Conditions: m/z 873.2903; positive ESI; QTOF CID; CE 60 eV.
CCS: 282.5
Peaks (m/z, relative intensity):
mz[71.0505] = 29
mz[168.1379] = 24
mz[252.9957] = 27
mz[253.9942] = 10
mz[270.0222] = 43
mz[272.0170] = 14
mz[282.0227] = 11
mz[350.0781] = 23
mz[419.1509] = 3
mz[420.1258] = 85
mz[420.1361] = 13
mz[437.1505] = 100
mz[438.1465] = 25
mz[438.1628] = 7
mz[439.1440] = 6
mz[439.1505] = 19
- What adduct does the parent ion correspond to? [2M+H]+
- What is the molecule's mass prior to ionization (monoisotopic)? 436.1433
- What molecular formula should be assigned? C21H26Cl2N4O2
- Formula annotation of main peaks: 437.1505 C21H27Cl2N4O2+, 168.1379 C10H18NO+, 71.0505 C4H7O+
- What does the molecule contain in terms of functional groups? amide; primary amine; benzene ring; piperidine; pyrazole; aryl chloride
- What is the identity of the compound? 2-{1-[1-(2,4-dichlorophenyl)-5-methyl-1H-pyrazole-3-carbonyl]piperidin-4-yl}oxan-3-amine
- What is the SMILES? Cc1cc(C(=O)N2CCC(C3OCCCC3N)CC2)nn1-c1ccc(Cl)cc1Cl
